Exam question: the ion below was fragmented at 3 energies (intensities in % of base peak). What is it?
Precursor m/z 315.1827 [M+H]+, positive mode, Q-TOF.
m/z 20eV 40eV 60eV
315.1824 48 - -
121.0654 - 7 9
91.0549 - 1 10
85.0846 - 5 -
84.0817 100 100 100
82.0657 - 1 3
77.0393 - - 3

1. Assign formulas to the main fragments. 91.0549 C7H7+; 84.0817 C5H10N+
2. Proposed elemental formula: C17H22N4O2
3. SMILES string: COc1cccc(CNC(=O)c2cnn(C3CCCNC3)c2)c1
